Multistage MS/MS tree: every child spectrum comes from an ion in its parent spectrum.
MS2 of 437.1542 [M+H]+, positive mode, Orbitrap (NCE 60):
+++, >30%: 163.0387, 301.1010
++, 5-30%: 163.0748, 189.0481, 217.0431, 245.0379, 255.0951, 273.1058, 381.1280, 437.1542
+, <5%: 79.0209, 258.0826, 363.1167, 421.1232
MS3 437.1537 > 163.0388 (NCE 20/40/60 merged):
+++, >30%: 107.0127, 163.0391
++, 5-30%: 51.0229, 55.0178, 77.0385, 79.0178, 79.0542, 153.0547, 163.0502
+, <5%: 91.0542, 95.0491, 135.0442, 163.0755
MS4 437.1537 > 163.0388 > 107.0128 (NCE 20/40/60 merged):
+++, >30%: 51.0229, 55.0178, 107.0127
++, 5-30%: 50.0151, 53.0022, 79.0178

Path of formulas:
C24H25N2O4S+ -(C15H18N2OS)-> C9H7O3+ -(C3H4O)-> C6H3O2+
formula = C24H24N2O4S
smiles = CCc1c2c(nc3sc(C(=O)c4ccc5c(c4)OCCO5)c(N)c13)CC(C)(C)CC2=O
